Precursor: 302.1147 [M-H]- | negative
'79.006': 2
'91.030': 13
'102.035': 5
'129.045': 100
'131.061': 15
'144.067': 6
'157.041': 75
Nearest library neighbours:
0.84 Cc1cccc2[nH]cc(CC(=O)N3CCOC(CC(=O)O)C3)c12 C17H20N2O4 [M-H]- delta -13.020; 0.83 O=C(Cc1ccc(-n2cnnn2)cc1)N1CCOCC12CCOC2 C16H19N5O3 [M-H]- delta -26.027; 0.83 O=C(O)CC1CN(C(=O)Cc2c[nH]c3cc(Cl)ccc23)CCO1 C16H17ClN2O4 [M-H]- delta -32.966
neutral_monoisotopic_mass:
303.1219
Formula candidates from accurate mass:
C15H17N3O4 (+0.2 ppm), C7H19ClFN7O3 (-0.7 ppm), C10H20F3N3O2S (-2.8 ppm), C14H22ClNO4 (-5.8 ppm), C9H19F2N3O6 (-7.3 ppm); 36 CHNOPSFCl formulas within 10 ppm
What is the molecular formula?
C15H17N3O4
What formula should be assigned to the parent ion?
C15H16N3O4-
Can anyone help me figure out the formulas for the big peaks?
157.041 C9H5N2O-, 131.061 C8H7N2-, 129.045 C8H5N2-
Functional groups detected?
carboxylic acid, amide, pyridine, morpholine, imidazole
Can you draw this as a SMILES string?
O=C(O)CC1CN(C(=O)Cc2cn3ccccc3n2)CCO1
Instrument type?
Bruker timsTOF Pro 2
Energy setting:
60 eV
Collision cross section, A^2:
168.4
